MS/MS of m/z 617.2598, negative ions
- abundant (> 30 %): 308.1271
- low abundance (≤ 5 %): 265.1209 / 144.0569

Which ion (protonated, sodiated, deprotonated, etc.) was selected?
[2M-H]-
Predicted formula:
C15H15N7O
Determine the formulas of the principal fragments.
308.1271 C15H14N7O-
Structure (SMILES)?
n1nc(NC(=O)c2cccc(-c3ncn[nH]3)c2)n2c1CCCC2
Name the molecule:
3-(1H-1,2,4-triazol-5-yl)-N-{5H,6H,7H,8H-[1,2,4]triazolo[4,3-a]pyridin-3-yl}benzamide
Instrument:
Bruker timsTOF Pro 2
Which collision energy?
20/40/60 eV combined
Collision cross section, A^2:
242.2
